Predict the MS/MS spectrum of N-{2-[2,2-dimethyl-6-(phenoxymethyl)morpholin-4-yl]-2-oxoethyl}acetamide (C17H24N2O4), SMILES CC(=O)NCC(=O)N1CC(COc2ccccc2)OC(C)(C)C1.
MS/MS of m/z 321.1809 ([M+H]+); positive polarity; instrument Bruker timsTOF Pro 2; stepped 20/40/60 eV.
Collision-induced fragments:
77.039/4(C6H5+) 84.081/5(C5H10N+) 100.040/2(C4H6NO2+) 105.071/5(C8H9+) 107.050/4(C7H7O+) 110.097/3(C7H12N+) 128.108/4(C7H14NO+) 133.066/7(C9H9O+) 222.150/100(C13H20NO2+) 279.171/9(C15H23N2O3+) 303.171/15(C17H23N2O3+) 321.181/19(C17H25N2O4+)
